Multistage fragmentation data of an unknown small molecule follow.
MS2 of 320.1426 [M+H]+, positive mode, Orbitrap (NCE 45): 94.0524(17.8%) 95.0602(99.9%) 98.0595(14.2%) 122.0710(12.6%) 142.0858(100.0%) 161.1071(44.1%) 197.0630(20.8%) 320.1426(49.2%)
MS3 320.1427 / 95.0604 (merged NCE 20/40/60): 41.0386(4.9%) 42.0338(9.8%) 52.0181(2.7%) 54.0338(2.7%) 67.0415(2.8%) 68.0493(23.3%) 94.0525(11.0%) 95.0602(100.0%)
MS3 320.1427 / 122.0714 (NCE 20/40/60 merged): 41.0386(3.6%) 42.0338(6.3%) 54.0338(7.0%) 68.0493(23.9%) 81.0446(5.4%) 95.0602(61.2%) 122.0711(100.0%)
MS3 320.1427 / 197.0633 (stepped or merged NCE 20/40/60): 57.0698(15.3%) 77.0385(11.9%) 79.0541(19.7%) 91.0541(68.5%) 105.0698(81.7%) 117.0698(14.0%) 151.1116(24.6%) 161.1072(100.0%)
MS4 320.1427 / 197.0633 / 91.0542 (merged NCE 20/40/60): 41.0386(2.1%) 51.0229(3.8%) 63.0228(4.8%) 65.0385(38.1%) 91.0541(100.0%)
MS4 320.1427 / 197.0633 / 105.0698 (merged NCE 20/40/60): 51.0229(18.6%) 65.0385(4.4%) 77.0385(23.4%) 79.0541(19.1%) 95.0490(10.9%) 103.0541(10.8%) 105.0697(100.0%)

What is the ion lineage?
C16H22N3O2S+, minus C11H15NO2S gives C5H7N2+
C16H22N3O2S+, minus C10H14O2S gives C6H8N3+
C16H22N3O2S+, minus C6H9N3 gives C10H13O2S+
Q: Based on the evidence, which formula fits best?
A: C16H21N3O2S
Q: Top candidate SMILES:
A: C1CN(S(=O)(=O)c2ccc(C(C)(C)C)cc2)Cc2[nH]cnc21
